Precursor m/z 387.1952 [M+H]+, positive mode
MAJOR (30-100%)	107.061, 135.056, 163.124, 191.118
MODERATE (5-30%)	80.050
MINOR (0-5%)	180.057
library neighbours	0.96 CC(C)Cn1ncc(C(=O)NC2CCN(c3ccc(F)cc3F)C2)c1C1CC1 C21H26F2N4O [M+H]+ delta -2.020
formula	C21H27ClN4O
fragments	191.118 C11H15N2O+, 163.124 C10H15N2+, 135.056 C7H7N2O+, 107.061 C6H7N2+, 80.050 C5H6N+
name	N-[1-(4-chlorophenyl)pyrrolidin-3-yl]-5-cyclopropyl-1-(2-methylpropyl)-1H-pyrazole-4-carboxamide
smiles	CC(C)Cn1ncc(C(=O)NC2CCN(c3ccc(Cl)cc3)C2)c1C1CC1
instrument	Bruker timsTOF Pro 2
collision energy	40 eV
ccs	201.5
